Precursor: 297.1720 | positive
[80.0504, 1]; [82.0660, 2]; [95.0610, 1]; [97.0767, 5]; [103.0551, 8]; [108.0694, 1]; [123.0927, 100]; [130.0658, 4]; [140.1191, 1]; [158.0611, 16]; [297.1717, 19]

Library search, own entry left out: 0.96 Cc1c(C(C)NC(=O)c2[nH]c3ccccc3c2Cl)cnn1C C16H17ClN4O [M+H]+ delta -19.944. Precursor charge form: [M+H]+. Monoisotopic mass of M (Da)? 296.1637. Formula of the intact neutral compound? C17H20N4O. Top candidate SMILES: Cc1ccc2cc(C(=O)NC(C)c3cnn(C)c3C)[nH]c2c1. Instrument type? Bruker timsTOF Pro 2. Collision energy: 20/40/60 eV combined. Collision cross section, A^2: 181.4.
